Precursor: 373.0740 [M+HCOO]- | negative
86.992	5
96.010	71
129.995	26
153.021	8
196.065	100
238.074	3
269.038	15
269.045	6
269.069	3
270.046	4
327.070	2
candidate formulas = C13H17ClN4O2S (-0.8 ppm), C11H13FN6O3S (+1.2 ppm), C10H15ClF6N2O (-5.8 ppm); 88 CHNOPSFCl formulas within 10 ppm
formula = C13H17ClN4O2S
fragments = 196.065 C9H11ClN3-, 129.995 C4H4NO2S-, 86.992 C3H3OS-
smiles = NC(=O)CSCC(=O)N1CCN(c2cc(Cl)ccn2)CC1
instrument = Bruker timsTOF Pro 2
collision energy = 40 eV
ccs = 186.3
